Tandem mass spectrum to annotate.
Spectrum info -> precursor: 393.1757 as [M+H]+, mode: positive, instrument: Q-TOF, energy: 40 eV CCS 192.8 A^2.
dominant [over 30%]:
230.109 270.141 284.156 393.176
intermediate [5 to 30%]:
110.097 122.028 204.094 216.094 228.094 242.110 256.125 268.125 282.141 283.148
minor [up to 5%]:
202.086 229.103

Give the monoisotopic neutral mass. 392.1682. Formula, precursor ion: C19H26FN4O2S+. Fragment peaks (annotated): 284.156 C17H19FN3+, 270.141 C16H17FN3+, 230.109 C13H13FN3+. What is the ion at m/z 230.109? C13H13FN3+. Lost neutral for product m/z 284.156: C2H7NO2S. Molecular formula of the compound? C19H25FN4O2S. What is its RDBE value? 9. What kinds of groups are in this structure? aniline nitrogen, sulfonamide, benzene ring, piperidine, pyrimidine, aryl fluoride. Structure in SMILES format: n1c(N2CCCC(CN(C)S(C)(=O)=O)C2)ncc(C)c1-c1ccccc1F.
